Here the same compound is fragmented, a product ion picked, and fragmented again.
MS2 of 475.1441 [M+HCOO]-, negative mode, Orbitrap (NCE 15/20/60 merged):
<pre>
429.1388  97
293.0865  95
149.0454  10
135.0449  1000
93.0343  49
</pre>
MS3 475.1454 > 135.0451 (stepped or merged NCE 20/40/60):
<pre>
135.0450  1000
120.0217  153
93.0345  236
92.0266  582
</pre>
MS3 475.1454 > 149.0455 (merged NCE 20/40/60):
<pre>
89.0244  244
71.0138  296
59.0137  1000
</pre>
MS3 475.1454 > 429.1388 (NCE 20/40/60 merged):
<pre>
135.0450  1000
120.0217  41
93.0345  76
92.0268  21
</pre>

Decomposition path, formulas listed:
C20H27O13- -(C12H20O11)-> C8H7O2-
C20H27O13- -(C15H18O8)-> C5H9O5-
C20H27O13- -(CH2O2)-> C19H25O11-
FORMULA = C19H26O11
CLASS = Organic oxygen compounds > Organooxygen compounds > Carbohydrates and carbohydrate conjugates
SMILES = CC(=O)c1ccc(OC2OC(COC3OCC(O)C(O)C3O)C(O)C(O)C2O)cc1
NAME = Bungeiside C
